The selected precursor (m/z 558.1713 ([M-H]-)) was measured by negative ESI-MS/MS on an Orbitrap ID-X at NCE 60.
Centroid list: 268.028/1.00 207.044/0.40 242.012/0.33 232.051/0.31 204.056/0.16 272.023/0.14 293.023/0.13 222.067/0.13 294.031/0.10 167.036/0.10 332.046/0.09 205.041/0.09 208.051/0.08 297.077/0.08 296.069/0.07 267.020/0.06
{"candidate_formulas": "C30H27ClFN5O3 (-0.1 ppm), C16H39Cl2N7O6S2 (+1.0 ppm), C21H31FN7O6PS (+1.4 ppm), C31H22FN7O3 (+3.1 ppm); 274 CHNOPSFCl formulas within 5 ppm", "formula": "C30H27ClFN5O3", "fragments": "232.051 C14H6N3O-; 222.067 C13H8N3O-; 208.051 C12H6N3O-; 205.041 C13H5N2O-; 204.056 C13H6N3-", "groups": "secondary amine; aniline nitrogen; benzene ring; morpholine; pyrimidine; aryl fluoride; aryl chloride", "name": "Epertinib", "smiles": "CC#CC(=NOCC1COCCN1)c1ccc2ncnc(Nc3ccc(OCc4cccc(F)c4)c(Cl)c3)c2c1"}
